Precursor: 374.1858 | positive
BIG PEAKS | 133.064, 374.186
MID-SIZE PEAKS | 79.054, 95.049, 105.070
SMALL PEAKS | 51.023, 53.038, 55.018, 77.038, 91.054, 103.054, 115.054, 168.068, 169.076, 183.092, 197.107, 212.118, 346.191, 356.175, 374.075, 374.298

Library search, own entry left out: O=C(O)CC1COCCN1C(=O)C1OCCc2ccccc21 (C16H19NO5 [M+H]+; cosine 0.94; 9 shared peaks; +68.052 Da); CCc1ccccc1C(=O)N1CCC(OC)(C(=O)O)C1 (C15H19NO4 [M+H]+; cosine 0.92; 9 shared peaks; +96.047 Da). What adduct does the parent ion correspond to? [M+H]+. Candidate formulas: C15H27N5O4S (+0.4 ppm), C23H23N3O2 (-1.3 ppm), C16H23N9S (-3.2 ppm), C13H32N3O5PS (-4.0 ppm), C14H32ClN3O4S (-4.5 ppm); 33 CHNOPSFCl formulas within 5 ppm. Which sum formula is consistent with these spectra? C23H23N3O2. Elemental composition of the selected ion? C23H24N3O2+. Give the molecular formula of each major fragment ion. 183.092 C12H11N2+; 133.064 C9H9O+; 115.054 C9H7+; 105.070 C8H9+; 103.054 C8H7+; 95.049 C6H7O+; 91.054 C7H7+; 79.054 C6H7+. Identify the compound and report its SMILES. O=C(C1OCCc2ccccc21)N1CCC(c2ccc3cccnc3n2)CC1. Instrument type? Orbitrap ID-X, MSn scans merged into one pseudo-MS2. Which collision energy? merged NCE 15/20/40/60.
